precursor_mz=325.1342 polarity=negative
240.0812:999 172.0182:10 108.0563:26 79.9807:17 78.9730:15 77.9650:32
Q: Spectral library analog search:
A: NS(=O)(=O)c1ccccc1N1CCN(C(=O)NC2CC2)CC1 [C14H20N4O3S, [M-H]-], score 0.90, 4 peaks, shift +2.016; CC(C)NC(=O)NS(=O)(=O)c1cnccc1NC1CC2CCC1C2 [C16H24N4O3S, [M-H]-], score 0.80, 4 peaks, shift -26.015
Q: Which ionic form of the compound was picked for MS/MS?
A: [M-H]-
Q: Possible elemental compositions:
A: C12H16F2N8O (-0.1 ppm), C14H22N4O3S (+0.7 ppm), C22H18N2O (-1.3 ppm), C11H20F6N2O2 (-4.4 ppm), C19H19FN2O2 (-4.8 ppm); 22 CHNOPSFCl formulas within 5 ppm
Q: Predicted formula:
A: C14H22N4O3S
Q: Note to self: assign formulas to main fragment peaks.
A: 240.0812 C10H14N3O2S-, 77.9650 NO2S-
Q: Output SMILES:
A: n1ccc(N2CCCCC2)c(S(=O)(=O)NC(=O)NC(C)C)c1
Q: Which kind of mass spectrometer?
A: Orbitrap ID-X
Q: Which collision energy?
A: NCE 45
